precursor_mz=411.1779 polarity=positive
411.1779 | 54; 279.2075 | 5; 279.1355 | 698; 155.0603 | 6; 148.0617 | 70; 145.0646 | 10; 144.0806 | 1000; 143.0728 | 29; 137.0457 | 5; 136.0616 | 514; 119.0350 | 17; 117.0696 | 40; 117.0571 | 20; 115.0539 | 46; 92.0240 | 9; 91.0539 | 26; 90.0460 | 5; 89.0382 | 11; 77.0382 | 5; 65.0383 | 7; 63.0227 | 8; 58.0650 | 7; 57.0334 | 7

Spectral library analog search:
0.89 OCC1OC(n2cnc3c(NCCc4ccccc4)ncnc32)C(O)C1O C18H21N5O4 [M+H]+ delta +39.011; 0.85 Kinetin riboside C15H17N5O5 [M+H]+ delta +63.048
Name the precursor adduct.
[M+H]+
Write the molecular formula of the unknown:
C20H22N6O4
Best-matching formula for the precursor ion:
C20H23N6O4+
Anything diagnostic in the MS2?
136.0616 = protonated adenine
Structure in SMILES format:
OCC1OC(n2cnc3c(NCCc4c[nH]c5ccccc45)ncnc32)C(O)C1O
Record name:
A2AR-agonist-1
MS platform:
Orbitrap ID-X, MSn scans merged into one pseudo-MS2
Which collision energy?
NCE 20/30/40/60 merged
